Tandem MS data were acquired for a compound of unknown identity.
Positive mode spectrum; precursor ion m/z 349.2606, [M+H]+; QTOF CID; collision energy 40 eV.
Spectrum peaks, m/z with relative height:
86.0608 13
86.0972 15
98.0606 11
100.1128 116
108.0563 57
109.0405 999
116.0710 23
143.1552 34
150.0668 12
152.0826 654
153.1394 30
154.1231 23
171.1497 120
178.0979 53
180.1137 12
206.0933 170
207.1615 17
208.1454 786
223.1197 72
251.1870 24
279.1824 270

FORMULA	C19H32N4O2
SMILES	CCC(CC)n1nc(C)cc1C(=O)N1CCN(CC(C)C)C(=O)C1C
NAME	3-methyl-4-[3-methyl-1-(pentan-3-yl)-1H-pyrazole-5-carbonyl]-1-(2-methylpropyl)piperazin-2-one
